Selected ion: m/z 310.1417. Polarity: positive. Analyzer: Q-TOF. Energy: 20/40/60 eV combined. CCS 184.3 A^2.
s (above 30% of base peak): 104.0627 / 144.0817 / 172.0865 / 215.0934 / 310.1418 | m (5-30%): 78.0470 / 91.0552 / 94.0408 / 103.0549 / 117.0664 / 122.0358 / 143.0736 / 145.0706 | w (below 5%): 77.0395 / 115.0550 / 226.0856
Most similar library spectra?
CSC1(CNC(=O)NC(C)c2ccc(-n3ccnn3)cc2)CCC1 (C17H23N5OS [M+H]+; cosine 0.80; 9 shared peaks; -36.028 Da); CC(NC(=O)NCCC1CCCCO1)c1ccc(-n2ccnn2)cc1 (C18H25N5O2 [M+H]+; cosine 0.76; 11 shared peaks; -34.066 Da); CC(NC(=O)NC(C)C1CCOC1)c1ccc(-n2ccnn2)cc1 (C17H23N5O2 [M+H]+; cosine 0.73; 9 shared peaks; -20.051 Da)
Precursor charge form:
[M+H]+
neutral_monoisotopic_mass:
309.1338
Formula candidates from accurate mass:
C15H15N7O (+2.0 ppm), C13H20N5O2P (-3.4 ppm), C19H19NO3 (-6.7 ppm); 34 CHNOPSFCl formulas within 10 ppm
Formula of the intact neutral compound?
C15H15N7O
Assign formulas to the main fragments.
215.0934 C11H11N4O+, 172.0865 C10H10N3+, 104.0627 C8H8+, 103.0549 C8H7+, 94.0408 C4H4N3+
Substructure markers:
91.0552 = benzyl/tropylium; 77.0395 = phenyl
Elucidated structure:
CC(NC(=O)c1nccnc1N)c1ccc(-n2ccnn2)cc1
